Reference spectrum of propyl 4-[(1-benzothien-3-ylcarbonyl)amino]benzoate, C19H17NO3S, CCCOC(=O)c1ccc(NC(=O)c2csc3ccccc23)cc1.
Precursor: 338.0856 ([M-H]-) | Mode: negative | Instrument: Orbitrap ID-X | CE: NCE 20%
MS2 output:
over 30%: 338.086 | 5 to 30%: 133.011 | up to 5%: 41.998
